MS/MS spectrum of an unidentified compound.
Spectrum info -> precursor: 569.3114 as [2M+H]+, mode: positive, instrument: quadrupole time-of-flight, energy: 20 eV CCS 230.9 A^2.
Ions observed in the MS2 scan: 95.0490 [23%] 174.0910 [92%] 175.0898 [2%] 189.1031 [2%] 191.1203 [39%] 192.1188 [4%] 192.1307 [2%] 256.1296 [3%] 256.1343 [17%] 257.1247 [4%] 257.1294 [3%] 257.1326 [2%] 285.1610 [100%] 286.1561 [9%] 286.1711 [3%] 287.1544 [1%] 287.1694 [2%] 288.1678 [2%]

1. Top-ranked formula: C17H20N2O2
2. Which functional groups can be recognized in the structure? lactam; secondary amine; benzene ring; furan
3. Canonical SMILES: Cc1ccc(CNCc2ccc(N3CCCC3=O)cc2)o1
